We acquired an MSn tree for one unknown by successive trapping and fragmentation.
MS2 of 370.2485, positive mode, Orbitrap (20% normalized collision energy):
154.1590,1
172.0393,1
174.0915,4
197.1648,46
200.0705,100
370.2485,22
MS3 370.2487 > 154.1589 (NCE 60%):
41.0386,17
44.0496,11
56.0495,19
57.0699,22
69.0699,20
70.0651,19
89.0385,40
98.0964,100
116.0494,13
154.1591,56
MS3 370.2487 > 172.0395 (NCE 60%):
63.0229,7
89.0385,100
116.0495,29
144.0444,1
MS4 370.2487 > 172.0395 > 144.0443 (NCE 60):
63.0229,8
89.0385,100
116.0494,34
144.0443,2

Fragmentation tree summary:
C22H32N3O2+ -(C12H12N2O2)-> C10H20N+
C22H32N3O2+ -(C12H26N2)-> C10H6NO2+ -(CO)-> C9H6NO+
Adduct	[M+H]+
Formula	C22H31N3O2
Class	Indolecarboxylic acids and derivatives
Smiles	CCCCN1CCC(CNC(=O)c2c3n(c4ccccc24)CCCO3)CC1
Name	Piboserod
